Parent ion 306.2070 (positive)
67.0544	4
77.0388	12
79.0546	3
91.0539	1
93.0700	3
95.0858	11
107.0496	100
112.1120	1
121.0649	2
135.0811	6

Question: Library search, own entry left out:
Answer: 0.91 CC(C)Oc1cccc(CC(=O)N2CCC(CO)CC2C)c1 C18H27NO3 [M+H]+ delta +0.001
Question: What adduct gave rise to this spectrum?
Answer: [M+H]+
Question: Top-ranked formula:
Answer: C18H27NO3
Question: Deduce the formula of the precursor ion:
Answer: C18H28NO3+
Question: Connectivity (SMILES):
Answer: CCOc1ccc(CCC(=O)NCC2CCCC(O)C2)cc1
Question: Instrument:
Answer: Bruker timsTOF Pro 2
Question: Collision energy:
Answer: 60 eV
Question: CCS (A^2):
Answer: 175.0
